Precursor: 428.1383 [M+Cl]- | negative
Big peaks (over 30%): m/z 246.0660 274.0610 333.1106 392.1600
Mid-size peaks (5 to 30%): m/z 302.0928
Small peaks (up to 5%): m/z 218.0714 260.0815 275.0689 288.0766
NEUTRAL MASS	393.1689
FORMULA	C22H23N3O4
FRAGMENTS	392.1600 C22H22N3O4-, 302.0928 C18H12N3O2-
CLASS	Diazanaphthalenes / Benzodiazines
SMILES	C#Cc1cccc(Nc2ncnc3cc(OCCOC)c(OCCOC)cc23)c1
NAME	Erlotinib
INSTRUMENT	Orbitrap ID-X, MSn scans merged into one pseudo-MS2
COLLISION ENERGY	NCE 15/20/40/60 merged
